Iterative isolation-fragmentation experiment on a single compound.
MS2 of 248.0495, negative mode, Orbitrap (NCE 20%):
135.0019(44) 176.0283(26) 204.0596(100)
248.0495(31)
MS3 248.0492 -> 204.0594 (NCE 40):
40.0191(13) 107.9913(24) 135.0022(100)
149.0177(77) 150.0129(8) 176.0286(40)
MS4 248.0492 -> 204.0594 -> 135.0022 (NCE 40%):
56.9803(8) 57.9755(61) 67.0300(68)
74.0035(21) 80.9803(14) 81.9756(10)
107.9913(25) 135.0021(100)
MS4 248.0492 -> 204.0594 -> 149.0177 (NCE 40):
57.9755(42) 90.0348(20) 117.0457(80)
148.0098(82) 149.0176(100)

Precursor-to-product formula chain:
C11H10N3O2S- -(CO2)-> C10H10N3S- -(C4H7N)-> C6H3N2S-
C11H10N3O2S- -(CO2)-> C10H10N3S- -(C3H5N)-> C7H5N2S-
Which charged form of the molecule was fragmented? [M-H]-
Molecular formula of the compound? C11H11N3O2S
Structure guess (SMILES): O=C(O)C1CCCN1c1ncnc2sccc12
